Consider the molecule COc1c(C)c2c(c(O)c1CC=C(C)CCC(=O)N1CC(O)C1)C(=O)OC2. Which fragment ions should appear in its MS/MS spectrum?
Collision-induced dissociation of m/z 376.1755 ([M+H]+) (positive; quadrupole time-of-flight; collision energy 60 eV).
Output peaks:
[
77.0392/9 C6H5+
91.0548/23 C7H7+
103.0551/38 C8H7+
131.0501/10 C9H7O+
149.0609/4 C9H9O2+
159.0451/100 C10H7O2+
179.0711/4 C10H11O3+
207.0663/8 C11H11O4+
]
